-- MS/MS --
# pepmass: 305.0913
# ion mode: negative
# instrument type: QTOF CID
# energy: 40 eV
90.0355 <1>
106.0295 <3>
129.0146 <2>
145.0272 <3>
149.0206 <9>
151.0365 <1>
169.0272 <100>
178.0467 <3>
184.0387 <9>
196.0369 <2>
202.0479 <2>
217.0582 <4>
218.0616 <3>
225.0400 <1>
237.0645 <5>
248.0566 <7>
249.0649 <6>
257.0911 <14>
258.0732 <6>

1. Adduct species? [M-H]-
2. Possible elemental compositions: C16H13F3N2O (+1.9 ppm), C15H24Cl2S (+3.3 ppm), C13H20ClFN2OS (+5.5 ppm); 53 CHNOPSFCl formulas within 10 ppm
3. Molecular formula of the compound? C16H13F3N2O
4. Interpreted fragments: 258.0732 C15H10F2NO-; 249.0649 C13H8F3N2-; 248.0566 C13H7F3N2-; 169.0272 C9H4F3-; 149.0206 C9H3F2-
5. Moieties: amide, nitrile, benzene ring, trifluoromethyl, alkyne
6. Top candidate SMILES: N#CC1(CC(=O)NCC#Cc2ccc(C(F)(F)F)cc2)CC1
